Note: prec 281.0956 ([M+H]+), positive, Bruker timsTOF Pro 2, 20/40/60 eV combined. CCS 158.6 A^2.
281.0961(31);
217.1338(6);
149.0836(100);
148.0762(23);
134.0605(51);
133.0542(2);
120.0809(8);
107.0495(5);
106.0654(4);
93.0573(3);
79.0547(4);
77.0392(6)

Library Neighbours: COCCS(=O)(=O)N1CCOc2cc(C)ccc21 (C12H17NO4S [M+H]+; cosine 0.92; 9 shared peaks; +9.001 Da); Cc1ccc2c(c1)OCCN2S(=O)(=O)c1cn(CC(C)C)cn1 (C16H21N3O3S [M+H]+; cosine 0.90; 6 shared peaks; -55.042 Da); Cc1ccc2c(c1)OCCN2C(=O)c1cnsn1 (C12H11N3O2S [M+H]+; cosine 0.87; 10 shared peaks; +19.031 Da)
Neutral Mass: 280.0882
Formula: C13H16N2O3S
Name: 4-[(7-methyl-3,4-dihydro-2H-1,4-benzoxazin-4-yl)sulfonyl]butanenitrile
Smiles: N#CCCCS(=O)(=O)N1CCOc2cc(C)ccc21
